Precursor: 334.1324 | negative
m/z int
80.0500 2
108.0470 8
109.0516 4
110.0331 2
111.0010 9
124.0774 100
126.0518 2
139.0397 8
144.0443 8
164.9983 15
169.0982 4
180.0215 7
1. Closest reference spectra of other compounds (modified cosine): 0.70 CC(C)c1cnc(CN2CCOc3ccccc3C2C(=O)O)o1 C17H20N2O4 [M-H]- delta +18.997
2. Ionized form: [M-H]-
3. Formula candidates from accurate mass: C17H22ClN3O2 (-1.1 ppm), C13H15F2N9 (-6.5 ppm), C23H17N3 (-7.7 ppm), C13H17F4N5O (+8.2 ppm), C10H16F3N9O (-9.9 ppm); 47 CHNOPSFCl formulas within 10 ppm
4. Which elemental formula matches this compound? C17H22ClN3O2
5. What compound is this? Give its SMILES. CC(NC(=O)NCc1nc(C(C)(C)C)co1)c1ccc(Cl)cc1
6. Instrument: Bruker timsTOF Pro 2
7. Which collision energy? 40 eV
8. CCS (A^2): 190.3
